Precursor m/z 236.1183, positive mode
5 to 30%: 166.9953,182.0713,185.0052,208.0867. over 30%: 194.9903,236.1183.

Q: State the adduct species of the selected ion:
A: [M+H-H2O]+
Q: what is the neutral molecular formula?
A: C15H15N3O
Q: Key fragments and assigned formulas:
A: 208.0867 C13H10N3+; 182.0713 C11H8N3+
Q: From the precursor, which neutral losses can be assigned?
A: C2H4 (ethylene) to 208.0867
Q: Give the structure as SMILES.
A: N#Cc1cc2ccccc2nc1N1CCC(O)CC1
Q: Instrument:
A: Orbitrap ID-X
Q: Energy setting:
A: NCE 20%
